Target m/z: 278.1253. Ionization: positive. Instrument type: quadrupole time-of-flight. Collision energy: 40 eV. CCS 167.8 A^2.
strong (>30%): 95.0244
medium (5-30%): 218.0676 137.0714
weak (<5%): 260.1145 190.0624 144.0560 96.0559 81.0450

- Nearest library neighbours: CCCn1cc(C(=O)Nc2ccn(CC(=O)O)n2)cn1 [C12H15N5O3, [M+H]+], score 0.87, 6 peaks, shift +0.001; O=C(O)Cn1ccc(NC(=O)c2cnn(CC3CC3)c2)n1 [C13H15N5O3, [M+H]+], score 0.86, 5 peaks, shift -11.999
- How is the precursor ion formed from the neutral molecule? [M+H]+
- Proposed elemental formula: C12H15N5O3
- Calculate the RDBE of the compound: 8
- Deduced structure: O=C(O)Cn1ccc(NC(=O)c2ccn(C(C)C)n2)n1
